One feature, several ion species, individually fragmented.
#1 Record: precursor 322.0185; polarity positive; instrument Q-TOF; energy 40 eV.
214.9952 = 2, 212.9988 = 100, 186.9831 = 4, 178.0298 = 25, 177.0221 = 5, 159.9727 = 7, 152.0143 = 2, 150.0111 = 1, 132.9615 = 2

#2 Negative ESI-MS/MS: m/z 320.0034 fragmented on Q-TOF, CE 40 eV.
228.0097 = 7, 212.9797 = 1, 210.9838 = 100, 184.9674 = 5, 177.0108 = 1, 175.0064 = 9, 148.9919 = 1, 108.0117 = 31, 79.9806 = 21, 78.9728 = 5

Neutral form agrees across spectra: 321.0112 from 322.0185 as [M+H]+; 321.0107 from 320.0034 as [M-H]-.
Formula	C11H13Cl2N3O2S
Fragments	from the [M-H]- precursor, 228.0097 C9H8Cl2N3-, 210.9838 C9H5Cl2N2-, 175.0064 C9H4ClN2-, 108.0117 C2H6NO2S-, 79.9806 H2NO2S-
Name	N-[1-(5,6-dichloro-1H-1,3-benzodiazol-2-yl)ethyl]ethane-1-sulfonamide
Smiles	CCS(=O)(=O)NC(C)c1nc2cc(Cl)c(Cl)cc2[nH]1
